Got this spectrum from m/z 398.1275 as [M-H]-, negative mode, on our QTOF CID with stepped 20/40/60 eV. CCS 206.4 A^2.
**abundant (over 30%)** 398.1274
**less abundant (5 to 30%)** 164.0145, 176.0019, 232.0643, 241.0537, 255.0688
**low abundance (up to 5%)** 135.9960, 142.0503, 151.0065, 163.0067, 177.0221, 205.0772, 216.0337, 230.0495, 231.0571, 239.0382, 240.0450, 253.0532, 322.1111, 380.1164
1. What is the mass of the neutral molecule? 399.1350
2. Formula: C21H22ClN3O3
3. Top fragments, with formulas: 322.1111 C19H17ClN3-; 255.0688 C15H12ClN2-; 241.0537 C14H10ClN2-; 232.0643 C12H11ClN3-; 230.0495 C12H9ClN3-; 205.0772 C14H9N2-; 177.0221 C9H6ClN2-; 176.0019 C8H3ClN3-
4. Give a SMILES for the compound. O=C(O)C1CC(OC)CN1Cc1nc2cc(Cl)ccc2n1Cc1ccccc1
5. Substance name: 1-[(1-benzyl-5-chloro-1H-1,3-benzodiazol-2-yl)methyl]-4-methoxypyrrolidine-2-carboxylic acid
